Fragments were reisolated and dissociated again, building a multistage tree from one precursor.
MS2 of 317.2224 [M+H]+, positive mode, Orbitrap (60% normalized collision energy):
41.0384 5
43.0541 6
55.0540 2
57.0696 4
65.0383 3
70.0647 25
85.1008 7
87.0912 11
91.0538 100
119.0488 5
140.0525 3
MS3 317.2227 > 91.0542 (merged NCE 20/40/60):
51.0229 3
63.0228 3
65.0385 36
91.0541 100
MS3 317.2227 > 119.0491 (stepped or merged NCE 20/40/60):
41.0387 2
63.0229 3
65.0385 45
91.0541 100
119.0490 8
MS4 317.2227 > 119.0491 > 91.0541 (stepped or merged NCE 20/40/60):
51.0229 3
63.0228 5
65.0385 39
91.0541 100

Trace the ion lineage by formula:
C19H29N2O2+ -(C12H22N2O2)-> C7H7+
C19H29N2O2+ -(C11H22N2O)-> C8H7O+ -(CO)-> C7H7+
Q: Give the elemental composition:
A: C19H28N2O2
Q: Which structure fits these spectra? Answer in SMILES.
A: CC(C)CC(C)C(=O)NC1CCN(C(=O)C2C=CC=CC=C2)C1
